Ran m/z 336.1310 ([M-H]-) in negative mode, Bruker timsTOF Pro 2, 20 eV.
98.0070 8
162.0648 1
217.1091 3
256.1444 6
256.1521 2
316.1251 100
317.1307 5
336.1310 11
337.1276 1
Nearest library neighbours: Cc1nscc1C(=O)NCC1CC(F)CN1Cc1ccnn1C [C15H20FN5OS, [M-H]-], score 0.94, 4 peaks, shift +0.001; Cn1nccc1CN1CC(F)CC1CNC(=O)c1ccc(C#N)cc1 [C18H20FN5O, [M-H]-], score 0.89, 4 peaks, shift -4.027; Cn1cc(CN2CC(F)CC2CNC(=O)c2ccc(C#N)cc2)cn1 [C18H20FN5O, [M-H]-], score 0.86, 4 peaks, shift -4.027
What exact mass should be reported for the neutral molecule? 337.1373
Which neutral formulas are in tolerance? C12H21F2N5O2S (-0.4 ppm), C9H20ClN9O3 (+1.5 ppm), C15H20FN5OS (+3.0 ppm), C19H22ClF2N (-7.7 ppm); 46 CHNOPSFCl formulas within 10 ppm
From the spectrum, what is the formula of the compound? C15H20FN5OS
Give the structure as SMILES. Cc1nscc1C(=O)NCC1CC(F)CN1Cc1nccn1C
